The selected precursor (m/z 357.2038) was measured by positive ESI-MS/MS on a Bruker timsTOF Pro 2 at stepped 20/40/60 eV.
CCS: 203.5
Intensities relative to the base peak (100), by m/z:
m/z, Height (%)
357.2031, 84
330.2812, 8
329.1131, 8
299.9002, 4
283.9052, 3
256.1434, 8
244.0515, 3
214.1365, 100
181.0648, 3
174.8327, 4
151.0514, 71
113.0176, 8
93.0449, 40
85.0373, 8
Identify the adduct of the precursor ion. [M+H]+. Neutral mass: 356.1961. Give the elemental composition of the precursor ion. C18H25N6O2+. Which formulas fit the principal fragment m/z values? 151.0514 C7H7N2O2+; 93.0449 C5H5N2+. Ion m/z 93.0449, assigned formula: C5H5N2+. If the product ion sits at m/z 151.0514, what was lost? C11H18N4. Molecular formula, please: C18H24N6O2. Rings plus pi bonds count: 10. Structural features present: amide, pyrrolidine. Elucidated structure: Cn1cc(C(N)=O)cc1C(=O)N1CCCC1c1nnc2n1CCCCC2.
